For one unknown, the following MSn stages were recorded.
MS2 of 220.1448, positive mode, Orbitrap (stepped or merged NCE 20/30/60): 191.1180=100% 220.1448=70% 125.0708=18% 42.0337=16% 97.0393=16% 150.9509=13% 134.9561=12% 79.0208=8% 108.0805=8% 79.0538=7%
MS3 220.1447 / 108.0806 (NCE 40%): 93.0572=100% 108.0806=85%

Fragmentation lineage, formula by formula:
C12H18N3O+, minus C5H8N2O gives C7H10N+
Adduct: [M+H-H2O]+
Formula: C12H19N3O2
Smiles: CCn1cc2c(n1)C(O)CC1(CCNCC1)O2
